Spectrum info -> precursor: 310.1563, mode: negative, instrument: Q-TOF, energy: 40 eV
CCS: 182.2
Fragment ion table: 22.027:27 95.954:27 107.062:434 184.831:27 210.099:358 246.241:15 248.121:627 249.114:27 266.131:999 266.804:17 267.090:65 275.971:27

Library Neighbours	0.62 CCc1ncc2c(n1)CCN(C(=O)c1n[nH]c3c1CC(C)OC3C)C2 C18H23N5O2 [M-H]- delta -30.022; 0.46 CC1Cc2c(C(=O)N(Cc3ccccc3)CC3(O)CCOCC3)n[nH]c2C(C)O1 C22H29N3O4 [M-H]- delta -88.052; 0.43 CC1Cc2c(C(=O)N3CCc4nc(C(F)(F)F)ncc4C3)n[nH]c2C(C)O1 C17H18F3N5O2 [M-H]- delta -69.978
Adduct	[M-H]-
Candidate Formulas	C18H21N3O2 (+0.6 ppm), C13H24F3N3S (-2.3 ppm), C13H21F4N3O (+4.8 ppm); 26 CHNOPSFCl formulas within 10 ppm
Formula	C18H21N3O2
Smiles	CC1Cc2c(C(=O)N3CCc4ccccc4C3)n[nH]c2C(C)O1
